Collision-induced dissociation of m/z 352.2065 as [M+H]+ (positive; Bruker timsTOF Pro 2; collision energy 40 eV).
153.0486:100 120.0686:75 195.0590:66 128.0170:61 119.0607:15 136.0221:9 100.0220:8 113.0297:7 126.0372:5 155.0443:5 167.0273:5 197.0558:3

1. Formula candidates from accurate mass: C15H27F6NO (-1.3 ppm), C18H29N3O2S (+3.3 ppm), C20H27F2NO2 (-5.0 ppm); 29 CHNOPSFCl formulas within 10 ppm
2. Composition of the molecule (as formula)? C18H29N3O2S
3. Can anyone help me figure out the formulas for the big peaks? 195.0590 C9H11N2OS+; 167.0273 C7H7N2OS+; 153.0486 C7H9N2S+; 136.0221 C7H6NS+; 100.0220 C4H6NS+
4. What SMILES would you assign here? CC(=O)N(c1nc(CN(CC(C)O)C2CCCCC2)cs1)C1CC1
